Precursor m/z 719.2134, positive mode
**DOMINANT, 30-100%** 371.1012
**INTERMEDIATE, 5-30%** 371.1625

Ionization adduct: [2M+Na]+
From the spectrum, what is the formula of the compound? C15H19F3N2O2S
Which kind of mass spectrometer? Bruker timsTOF Pro 2
Which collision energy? 60 eV
CCS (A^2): 241.7
